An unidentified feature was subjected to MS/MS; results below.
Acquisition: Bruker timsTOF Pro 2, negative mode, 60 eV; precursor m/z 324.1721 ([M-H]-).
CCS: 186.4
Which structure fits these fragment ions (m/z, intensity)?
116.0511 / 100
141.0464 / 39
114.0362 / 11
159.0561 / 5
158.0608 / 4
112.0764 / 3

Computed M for [M-H]-: 324.1721 + 1.0073 = 325.1794
Candidates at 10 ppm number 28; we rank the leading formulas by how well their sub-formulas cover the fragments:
C12H23N9S -1.0 ppm, 100%
C19H23N3O2 +1.1 ppm, 100%
C12H20FN9O +5.8 ppm, 100%
C15H19N9 +9.3 ppm, 100%
C17H28NO3P -4.0 ppm, 97%
In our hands C19H23N3O2 and C15H19N9 covered the product ions equally; we went with C19H23N3O2 (+1.1 ppm, RDBE 10).
Breaking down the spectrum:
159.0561 C9H7N2O-, loss of C10H15NO
158.0608 C10H8NO-, loss of C9H14N2O
141.0464 C9H5N2-, loss of C10H17NO2
116.0511 C8H6N-, loss of C11H16N2O2
114.0362 C8H4N-, loss of C11H18N2O2
112.0764 C6H10NO-, loss of C13H12N2O
Name: N-(1-cyclopentanecarbonylpyrrolidin-3-yl)-1H-indole-7-carboxamide; Formula: C19H23N3O2; SMILES: O=C(NC1CCN(C(=O)C2CCCC2)C1)c1cccc2cc[nH]c12
